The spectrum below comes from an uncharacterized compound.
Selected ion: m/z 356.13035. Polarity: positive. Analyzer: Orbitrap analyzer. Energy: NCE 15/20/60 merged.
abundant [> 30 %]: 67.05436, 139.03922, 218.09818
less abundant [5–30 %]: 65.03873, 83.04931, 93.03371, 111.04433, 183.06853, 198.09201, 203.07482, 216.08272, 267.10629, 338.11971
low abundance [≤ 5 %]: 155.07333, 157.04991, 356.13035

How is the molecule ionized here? [M+H]+. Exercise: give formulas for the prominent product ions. 338.11971 C20H17FNO3+; 218.09818 C13H13FNO+; 216.08272 C13H11FNO+; 139.03922 C7H7O3+; 93.03371 C6H5O+; 83.04931 C5H7O+; 67.05436 C5H7+; 65.03873 C5H5+. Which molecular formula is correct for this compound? C20H18FNO4. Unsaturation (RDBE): 12. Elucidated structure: COc1cccc(-c2ccc(NC(=O)C3=C(C(=O)O)CCC3)c(F)c2)c1. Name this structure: Vidofludimus.
